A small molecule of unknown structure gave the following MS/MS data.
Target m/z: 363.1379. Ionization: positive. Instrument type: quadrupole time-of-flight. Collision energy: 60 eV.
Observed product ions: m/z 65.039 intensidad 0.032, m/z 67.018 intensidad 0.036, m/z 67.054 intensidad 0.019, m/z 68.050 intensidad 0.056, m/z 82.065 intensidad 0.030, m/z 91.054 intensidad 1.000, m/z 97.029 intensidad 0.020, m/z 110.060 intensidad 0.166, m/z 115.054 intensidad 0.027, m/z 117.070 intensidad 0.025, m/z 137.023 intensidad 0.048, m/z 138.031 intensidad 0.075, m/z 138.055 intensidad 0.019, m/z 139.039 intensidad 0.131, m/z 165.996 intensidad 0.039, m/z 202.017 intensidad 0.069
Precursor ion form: [M+H]+
Formula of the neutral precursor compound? C18H22N2O4S
Propose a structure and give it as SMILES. Cc1oc(C)c(S(N)(=O)=O)c1C(=O)NCC1(c2ccccc2)CCC1
Name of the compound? 2,5-dimethyl-N-[(1-phenylcyclobutyl)methyl]-4-sulfamoylfuran-3-carboxamide
